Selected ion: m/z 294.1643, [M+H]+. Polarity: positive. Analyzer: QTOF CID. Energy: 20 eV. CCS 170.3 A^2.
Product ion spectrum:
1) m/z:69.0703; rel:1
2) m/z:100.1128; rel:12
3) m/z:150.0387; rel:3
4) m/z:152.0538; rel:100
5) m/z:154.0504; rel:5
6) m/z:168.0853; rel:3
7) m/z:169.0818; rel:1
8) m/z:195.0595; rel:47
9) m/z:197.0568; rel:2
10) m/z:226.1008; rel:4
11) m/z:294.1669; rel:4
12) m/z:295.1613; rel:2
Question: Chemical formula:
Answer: C15H23N3OS
Question: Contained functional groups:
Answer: urea, thiazole
Question: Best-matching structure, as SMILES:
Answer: Cc1cnc(C(NC(=O)N(C)C(C)C2CC2)C2CC2)s1
